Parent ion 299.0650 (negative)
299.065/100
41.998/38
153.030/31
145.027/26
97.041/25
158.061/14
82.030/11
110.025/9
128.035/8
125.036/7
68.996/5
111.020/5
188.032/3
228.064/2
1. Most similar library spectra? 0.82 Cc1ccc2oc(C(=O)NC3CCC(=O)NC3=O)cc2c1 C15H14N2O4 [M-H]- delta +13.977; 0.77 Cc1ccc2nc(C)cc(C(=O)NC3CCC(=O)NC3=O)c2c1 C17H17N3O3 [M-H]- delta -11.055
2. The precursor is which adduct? [M-H]-
3. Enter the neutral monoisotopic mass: 300.0722
4. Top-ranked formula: C13H11F3N2O3
5. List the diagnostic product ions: 41.998 = cyanate
6. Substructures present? amide, imide, benzene ring, trifluoromethyl
7. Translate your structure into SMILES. c1cccc(C(F)(F)F)c1C(=O)NC1CCC(=O)NC1=O
8. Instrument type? Orbitrap ID-X, MSn scans merged into one pseudo-MS2
9. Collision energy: merged NCE 20/30/40/60
